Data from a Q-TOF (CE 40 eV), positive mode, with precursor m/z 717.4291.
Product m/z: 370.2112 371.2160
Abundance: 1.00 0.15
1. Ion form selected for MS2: [2M+Na]+
2. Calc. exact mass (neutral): 347.2209
3. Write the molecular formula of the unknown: C19H29N3O3
4. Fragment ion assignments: 370.2112 C19H29N3NaO3+
